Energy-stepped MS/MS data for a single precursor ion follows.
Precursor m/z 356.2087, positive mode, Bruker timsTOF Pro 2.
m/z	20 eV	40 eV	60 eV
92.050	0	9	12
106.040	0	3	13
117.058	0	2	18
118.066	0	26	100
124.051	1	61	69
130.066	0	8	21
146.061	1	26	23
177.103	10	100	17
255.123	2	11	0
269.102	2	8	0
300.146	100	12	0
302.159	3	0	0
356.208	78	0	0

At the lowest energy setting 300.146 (C15H18N5O2+) is the base peak; at the highest, 118.066 (C8H8N+) is.
1. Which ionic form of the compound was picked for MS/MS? [M+H]+
2. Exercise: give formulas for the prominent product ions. 300.146 C15H18N5O2+; 255.123 C14H15N4O+; 177.103 C10H13N2O+; 146.061 C9H8NO+; 130.066 C9H8N+; 124.051 C5H6N3O+; 118.066 C8H8N+; 117.058 C8H7N+
3. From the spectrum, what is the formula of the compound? C19H25N5O2
4. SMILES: CC(C)COc1cncc(NCC2CC(=O)N(C)C2c2cccnc2)n1
